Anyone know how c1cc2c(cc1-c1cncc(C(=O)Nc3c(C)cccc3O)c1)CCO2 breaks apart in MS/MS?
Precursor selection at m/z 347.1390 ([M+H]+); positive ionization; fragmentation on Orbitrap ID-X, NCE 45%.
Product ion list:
{(123.068,9), (132.081,6), (161.082,7), (167.073,6), (168.081,11), (183.068,6), (196.076,38), (197.084,62), (198.091,100), (214.086,90), (224.071,53), (226.086,19), (229.074,23), (235.098,9), (329.129,62), (347.139,56)}
